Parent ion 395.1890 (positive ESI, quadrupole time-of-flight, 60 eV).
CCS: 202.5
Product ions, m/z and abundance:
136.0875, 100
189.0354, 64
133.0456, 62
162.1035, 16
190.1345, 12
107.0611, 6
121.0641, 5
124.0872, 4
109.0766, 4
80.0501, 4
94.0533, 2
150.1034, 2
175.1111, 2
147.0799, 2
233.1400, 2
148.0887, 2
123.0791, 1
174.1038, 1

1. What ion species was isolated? [M+H]+
2. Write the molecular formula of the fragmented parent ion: C22H24FN4O2+
3. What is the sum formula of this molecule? C22H23FN4O2
4. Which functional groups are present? amide; aniline nitrogen; benzene ring; piperidine; furan; pyrimidine; aryl fluoride
5. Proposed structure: c1(-c2ccccc2F)ccc(C(=O)NC2CCN(c3cc(CC)ncn3)CC2)o1
